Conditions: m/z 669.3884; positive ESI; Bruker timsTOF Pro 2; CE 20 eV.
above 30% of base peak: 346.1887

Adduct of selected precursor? [2M+Na]+. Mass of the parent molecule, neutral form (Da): 323.1998. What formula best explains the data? C20H25N3O.
